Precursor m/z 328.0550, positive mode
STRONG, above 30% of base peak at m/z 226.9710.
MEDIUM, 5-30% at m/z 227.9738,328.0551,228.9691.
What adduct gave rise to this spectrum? [M+H]+
Empirical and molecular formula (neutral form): C14H18BrNO3
Give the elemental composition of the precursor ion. C14H19BrNO3+
Which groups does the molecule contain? amide, methoxy, benzene ring, aryl bromide
Structural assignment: COc1c(Br)ccc(C)c1C(=O)NCC1CCCO1
Instrument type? Bruker timsTOF Pro 2
Collision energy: 20 eV
Collision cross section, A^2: 164.1
